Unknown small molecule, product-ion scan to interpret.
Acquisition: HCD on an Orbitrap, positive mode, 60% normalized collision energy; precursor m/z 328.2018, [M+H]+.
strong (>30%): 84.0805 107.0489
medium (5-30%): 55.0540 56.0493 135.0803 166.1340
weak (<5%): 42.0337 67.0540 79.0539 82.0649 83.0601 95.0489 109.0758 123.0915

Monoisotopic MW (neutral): 327.1947
MS2 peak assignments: 166.1340 C9H16N3+, 135.0803 C9H11O+, 107.0489 C7H7O+, 84.0805 C5H10N+, 56.0493 C3H6N+, 55.0540 C4H7+
How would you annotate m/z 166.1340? C9H16N3+
Formula: C19H25N3O2
Any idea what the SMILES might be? CCOc1ccc(CC(=O)N2CCC(c3ccnn3C)CC2)cc1
